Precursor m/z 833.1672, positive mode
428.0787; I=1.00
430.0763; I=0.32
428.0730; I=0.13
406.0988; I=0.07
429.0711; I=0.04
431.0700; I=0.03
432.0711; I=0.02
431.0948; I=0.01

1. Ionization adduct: [2M+Na]+
2. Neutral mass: 405.0880
3. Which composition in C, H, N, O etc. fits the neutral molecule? C22H16ClN3O3
4. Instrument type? Bruker timsTOF Pro 2
5. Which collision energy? 40 eV
6. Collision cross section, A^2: 263.0
